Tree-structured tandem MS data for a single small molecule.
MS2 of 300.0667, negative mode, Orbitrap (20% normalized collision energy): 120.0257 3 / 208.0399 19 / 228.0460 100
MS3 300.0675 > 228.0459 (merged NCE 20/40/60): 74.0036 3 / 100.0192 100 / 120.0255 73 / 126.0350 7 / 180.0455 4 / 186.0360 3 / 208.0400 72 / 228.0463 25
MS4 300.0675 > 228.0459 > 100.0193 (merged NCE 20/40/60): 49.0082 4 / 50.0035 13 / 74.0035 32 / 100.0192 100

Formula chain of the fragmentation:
C16H11FNO4- -(FH5O3)-> C16H6NO- -(C9H4O)-> C7H2N-
adduct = [M-H]-
formula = C16H12FNO4
name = Cyhalofop
smiles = CC(Oc1ccc(Oc2ccc(C#N)cc2F)cc1)C(=O)O
